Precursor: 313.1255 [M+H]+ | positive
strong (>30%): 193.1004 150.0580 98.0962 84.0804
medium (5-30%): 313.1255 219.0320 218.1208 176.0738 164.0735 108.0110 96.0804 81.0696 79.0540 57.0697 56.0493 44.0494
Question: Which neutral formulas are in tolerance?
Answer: C7H12F4N10 (-0.1 ppm), C11H24N2O4S2 (+1.5 ppm), C16H18F2O4 (+2.9 ppm), C16H21FO3S (-4.2 ppm); 21 CHNOPSFCl formulas within 5 ppm
Question: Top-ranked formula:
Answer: C11H24N2O4S2
Question: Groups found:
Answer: sulfonamide, piperidine
Question: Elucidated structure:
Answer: CCCCS(=O)(=O)N1CCCCC1CNS(C)(=O)=O
Question: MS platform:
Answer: Orbitrap ID-X, MSn scans merged into one pseudo-MS2
Question: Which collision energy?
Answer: NCE 20/30/40/60 merged
